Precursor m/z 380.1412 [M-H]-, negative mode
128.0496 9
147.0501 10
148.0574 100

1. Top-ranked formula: C21H20FN3O3
2. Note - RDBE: 13
3. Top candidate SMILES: CC(NC(=O)c1cc2c(C)c(F)ccc2[nH]1)c1cccc(N2CCOC2=O)c1
4. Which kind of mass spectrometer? Bruker timsTOF Pro 2
5. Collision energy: 60 eV
6. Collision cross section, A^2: 203.4
